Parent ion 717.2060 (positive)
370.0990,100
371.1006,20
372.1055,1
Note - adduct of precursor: [2M+Na]+
exact_mass_neutral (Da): 347.1081
Which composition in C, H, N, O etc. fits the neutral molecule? C17H15F2N3O3
Instrument: Bruker timsTOF Pro 2
Collision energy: 20 eV
Collision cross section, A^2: 243.3
